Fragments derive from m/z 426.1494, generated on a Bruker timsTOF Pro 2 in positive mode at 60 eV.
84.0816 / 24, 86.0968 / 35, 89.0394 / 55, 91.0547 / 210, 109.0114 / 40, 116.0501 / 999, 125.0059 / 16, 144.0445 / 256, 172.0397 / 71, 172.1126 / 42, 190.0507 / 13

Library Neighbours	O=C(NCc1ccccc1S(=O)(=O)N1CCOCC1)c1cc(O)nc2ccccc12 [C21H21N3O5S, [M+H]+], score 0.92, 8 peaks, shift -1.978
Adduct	[M+H]+
Neutral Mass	425.1409
Formula	C22H23N3O4S
Precursor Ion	C22H24N3O4S+
Groups	amide, sulfonamide, benzene ring, pyridine, piperidine
Name	2-hydroxy-N-{[2-(piperidine-1-sulfonyl)phenyl]methyl}quinoline-4-carboxamide
Smiles	O=C(NCc1ccccc1S(=O)(=O)N1CCCCC1)c1cc(O)nc2ccccc12
